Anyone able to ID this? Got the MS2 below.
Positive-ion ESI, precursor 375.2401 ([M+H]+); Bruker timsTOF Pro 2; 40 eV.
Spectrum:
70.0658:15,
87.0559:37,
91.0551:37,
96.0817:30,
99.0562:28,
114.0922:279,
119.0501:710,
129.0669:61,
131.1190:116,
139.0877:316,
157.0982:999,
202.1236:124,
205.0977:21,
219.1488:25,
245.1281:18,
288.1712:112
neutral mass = 374.2318
precursor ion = C20H31N4O3+
fragments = 202.1236 C13H16NO+, 157.0982 C7H13N2O2+, 139.0877 C7H11N2O+, 119.0501 C8H7O+, 114.0922 C6H12NO+
formula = C20H30N4O3
rdbe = 8
groups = amide, alcohol, tertiary amine, urea, benzene ring, piperidine, pyrrolidine
smiles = Cc1ccc(C(=O)N2CCC(NC(=O)NCCN3CCC(O)C3)CC2)cc1
